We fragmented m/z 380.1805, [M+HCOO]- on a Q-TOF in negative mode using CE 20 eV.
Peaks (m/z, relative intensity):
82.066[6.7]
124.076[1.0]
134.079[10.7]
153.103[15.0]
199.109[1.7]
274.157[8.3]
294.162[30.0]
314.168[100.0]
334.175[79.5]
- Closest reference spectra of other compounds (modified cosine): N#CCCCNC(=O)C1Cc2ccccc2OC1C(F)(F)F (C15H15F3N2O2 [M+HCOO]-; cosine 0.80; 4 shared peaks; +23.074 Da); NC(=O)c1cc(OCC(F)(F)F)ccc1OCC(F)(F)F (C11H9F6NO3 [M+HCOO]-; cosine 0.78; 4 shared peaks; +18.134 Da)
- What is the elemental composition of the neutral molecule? C15H24F3N3O2
- Assigned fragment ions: 334.175 C15H23F3N3O2-, 314.168 C15H22F2N3O2-, 294.162 C15H21FN3O2-
- What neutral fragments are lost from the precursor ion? CH2O2 (formic acid from the adduct) to 334.175
- Deduced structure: CCC(C)C(NC(=O)N1CC(NC(=O)C2CCC2)C1)C(F)(F)F
